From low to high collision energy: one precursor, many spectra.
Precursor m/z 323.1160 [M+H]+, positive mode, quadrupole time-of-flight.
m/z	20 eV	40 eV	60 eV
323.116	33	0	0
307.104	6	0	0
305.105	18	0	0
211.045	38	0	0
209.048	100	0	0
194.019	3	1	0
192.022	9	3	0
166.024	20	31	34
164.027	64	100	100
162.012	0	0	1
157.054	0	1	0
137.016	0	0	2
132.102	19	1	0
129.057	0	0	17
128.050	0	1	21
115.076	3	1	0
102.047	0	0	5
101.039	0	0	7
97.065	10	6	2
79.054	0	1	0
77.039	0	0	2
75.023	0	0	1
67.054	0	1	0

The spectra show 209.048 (C10H10ClN2O+) as the strongest signal at low energy, with 164.027 (C9H7ClN+) taking its place at high energy.
{"formula": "C16H19ClN2O3", "smiles": "O=C(Cc1c[nH]c2ccc(Cl)cc12)NC1(CO)CCOCC1"}
